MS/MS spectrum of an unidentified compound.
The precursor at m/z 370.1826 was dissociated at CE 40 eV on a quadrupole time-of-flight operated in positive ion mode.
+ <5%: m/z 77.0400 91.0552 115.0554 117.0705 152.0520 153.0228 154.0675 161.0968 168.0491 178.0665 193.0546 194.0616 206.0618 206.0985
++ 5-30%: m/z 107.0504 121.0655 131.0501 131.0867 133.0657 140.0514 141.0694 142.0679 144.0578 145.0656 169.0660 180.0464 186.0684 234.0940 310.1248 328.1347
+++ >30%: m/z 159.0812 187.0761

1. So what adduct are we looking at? [M+H]+
2. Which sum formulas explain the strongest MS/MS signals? 328.1347 C19H19FNO3+, 310.1248 C19H17FNO2+, 234.0940 C13H13FNO2+, 206.0985 C12H13FNO+, 180.0464 C9H7FNO2+, 142.0679 C7H9FNO+, 141.0694 C11H9+, 140.0514 C7H7FNO+
3. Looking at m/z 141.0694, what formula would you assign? C11H9+
4. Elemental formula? C22H24FNO3
5. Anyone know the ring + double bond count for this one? 11
6. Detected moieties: amide; methoxy; benzene ring; aryl fluoride
7. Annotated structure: C1CC2(CC2C(=O)N(c2ccc(OC)c(F)c2)C(C)C)c2ccccc2O1
